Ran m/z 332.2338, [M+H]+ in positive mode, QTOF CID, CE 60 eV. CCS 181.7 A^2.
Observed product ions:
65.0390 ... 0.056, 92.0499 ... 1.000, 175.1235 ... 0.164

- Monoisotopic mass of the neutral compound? 331.2260
- Candidate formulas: C19H29N3O2 (+1.6 ppm), C9H27F2N9O2 (+2.9 ppm), C18H34ClNO2 (-3.9 ppm), C15H25N9 (+9.8 ppm); 13 CHNOPSFCl formulas within 10 ppm
- Predicted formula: C19H29N3O2
- Resolved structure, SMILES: CN(CC1CCCCO1)C(=O)C1CCCCN1Cc1cccnc1
